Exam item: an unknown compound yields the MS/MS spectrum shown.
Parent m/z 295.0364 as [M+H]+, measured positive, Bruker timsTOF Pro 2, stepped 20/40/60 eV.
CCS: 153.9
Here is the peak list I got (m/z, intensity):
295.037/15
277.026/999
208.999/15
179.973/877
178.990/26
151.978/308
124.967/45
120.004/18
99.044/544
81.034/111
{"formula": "C10H9F3N2O3S", "smiles": "O=C(NCC1(C(=O)O)CC1)c1ncsc1C(F)(F)F"}
